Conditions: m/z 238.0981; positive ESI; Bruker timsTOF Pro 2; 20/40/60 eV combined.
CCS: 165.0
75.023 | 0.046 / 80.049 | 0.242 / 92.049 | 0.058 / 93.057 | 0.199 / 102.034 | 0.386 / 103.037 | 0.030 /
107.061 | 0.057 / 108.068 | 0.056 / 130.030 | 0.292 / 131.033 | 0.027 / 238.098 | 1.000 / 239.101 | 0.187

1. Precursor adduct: [M+H]+
2. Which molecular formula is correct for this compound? C14H11N3O
3. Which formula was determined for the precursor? C14H12N3O+
4. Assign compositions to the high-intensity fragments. 130.030 C8H4NO+, 102.034 C7H4N+, 80.049 C5H6N+
5. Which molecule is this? 3-cyano-N-[(pyridin-4-yl)methyl]benzamide
6. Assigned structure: N#Cc1cccc(C(=O)NCc2ccncc2)c1
